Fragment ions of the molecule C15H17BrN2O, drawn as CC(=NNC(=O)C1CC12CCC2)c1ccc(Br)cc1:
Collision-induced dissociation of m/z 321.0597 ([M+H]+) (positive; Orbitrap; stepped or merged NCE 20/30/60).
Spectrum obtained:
dominant (30-100%): 182.9552, 195.9755 [C8H7BrN+], 321.0595 [C15H18BrN2O+]
intermediate (5-30%): 79.0540 [C6H7+], 81.0697 [C6H9+], 94.0411 [C6H6O+], 168.9647, 172.9597, 197.9911 [C8H9BrN+], 213.0022 [C8H10BrN2+], 238.9814 [C9H8BrN2O+], 293.0286 [C13H14BrN2O+]
